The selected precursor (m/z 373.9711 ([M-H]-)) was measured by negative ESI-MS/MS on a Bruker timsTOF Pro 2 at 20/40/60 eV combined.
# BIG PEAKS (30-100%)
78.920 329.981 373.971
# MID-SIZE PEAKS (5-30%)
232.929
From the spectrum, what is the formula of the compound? C13H14BrNO5S. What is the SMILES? CS(=O)(=O)c1cc(C(=O)N2CCC(C(=O)O)C2)ccc1Br.
